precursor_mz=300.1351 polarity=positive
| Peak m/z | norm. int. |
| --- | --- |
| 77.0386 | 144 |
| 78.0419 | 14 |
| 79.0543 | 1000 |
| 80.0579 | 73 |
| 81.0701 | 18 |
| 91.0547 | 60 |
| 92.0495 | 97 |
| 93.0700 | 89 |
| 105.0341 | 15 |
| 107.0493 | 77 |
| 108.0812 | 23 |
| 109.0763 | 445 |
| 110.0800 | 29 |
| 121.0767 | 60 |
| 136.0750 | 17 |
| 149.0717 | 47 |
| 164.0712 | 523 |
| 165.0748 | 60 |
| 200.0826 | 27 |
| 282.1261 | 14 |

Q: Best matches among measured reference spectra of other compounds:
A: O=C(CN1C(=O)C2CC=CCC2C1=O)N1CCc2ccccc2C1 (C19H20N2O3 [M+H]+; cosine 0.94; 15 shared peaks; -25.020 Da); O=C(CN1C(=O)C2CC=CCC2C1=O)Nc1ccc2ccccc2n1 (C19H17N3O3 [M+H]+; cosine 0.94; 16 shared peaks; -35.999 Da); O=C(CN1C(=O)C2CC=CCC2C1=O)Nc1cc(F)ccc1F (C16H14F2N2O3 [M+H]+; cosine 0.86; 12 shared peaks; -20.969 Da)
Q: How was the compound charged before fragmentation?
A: [M+H]+
Q: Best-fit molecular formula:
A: C16H17N3O3
Q: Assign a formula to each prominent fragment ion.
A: 164.0712 C9H10NO2+; 109.0763 C6H9N2+; 79.0543 C6H7+
Q: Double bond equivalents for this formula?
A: 10
Q: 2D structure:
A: Cc1cccc(NC(=O)CN2C(=O)C3CC=CCC3C2=O)n1
Q: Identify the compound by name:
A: 2-(1,3-dioxo-2,3,3a,4,7,7a-hexahydro-1H-isoindol-2-yl)-N-(6-methylpyridin-2-yl)acetamide
Q: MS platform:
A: Bruker timsTOF Pro 2
Q: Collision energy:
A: 40 eV
Q: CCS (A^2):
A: 168.8
